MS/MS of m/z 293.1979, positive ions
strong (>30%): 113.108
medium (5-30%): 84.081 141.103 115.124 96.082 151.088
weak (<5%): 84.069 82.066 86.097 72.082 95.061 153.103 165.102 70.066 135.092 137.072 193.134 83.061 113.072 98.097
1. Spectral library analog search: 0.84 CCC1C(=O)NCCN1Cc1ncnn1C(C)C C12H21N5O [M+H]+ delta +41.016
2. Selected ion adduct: [M+H]+
3. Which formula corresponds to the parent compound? C15H24N4O2
4. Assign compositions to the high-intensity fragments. 151.088 C8H11N2O+, 141.103 C7H13N2O+, 115.124 C6H15N2+, 113.108 C6H13N2+, 96.082 C6H10N+, 84.081 C5H10N+, 84.069 C4H8N2+, 82.066 C5H8N+
5. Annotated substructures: lactam; tertiary amine; piperazine; pyrazole
6. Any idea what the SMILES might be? CCC1C(=O)NCCN1CC1CCOC1c1ccnn1C
7. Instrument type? Bruker timsTOF Pro 2
8. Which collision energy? 40 eV
9. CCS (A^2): 164.0
